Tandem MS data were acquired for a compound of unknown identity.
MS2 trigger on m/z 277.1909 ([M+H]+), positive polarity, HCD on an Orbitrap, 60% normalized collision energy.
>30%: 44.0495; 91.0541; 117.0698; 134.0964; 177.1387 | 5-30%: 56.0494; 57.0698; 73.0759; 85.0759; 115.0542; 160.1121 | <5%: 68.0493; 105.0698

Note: [M+H]+ assumed; M = 277.1909 - 1.0073 = 276.1836 Da.
Mass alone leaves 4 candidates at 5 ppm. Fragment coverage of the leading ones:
C16H24N2O2 -0.6 ppm, 100%
C11H25ClN6 +2.5 ppm, 35%
C9H24N8S -3.0 ppm, 35%
C13H25FN2O3 -4.7 ppm, 35%
With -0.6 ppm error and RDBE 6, C16H24N2O2 fits the fragments better than the alternatives.
Sub-formulas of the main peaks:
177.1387 C11H17N2+, loss of a Boc group, as isobutene + CO2 (C5H8O2)
160.1121 C11H14N+, loss of C5H11NO2
134.0964 C9H12N+, loss of C7H13NO2
117.0698 C9H9+, loss of C7H16N2O2
91.0541 C7H7+, loss of C9H18N2O2; benzyl/tropylium
85.0759 C4H9N2+, loss of C12H16O2
73.0759 C3H9N2+, loss of C13H16O2
57.0698 C4H9+, loss of C12H16N2O2; butyl cation
44.0495 C2H6N+, loss of C14H19NO2
Product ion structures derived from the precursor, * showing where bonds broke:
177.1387 *N1CCNCC1Cc1ccccc1
160.1121 *CCNCC(*)Cc1ccccc1
134.0964 *NCC(*)Cc1ccccc1
117.0698 *CC(*)Cc1ccccc1
Pretty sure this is (S)-1-Boc-2-benzylpiperazine, C16H24N2O2, SMILES C(=O)(OC(C)(C)C)N1CCNCC1Cc1ccccc1.
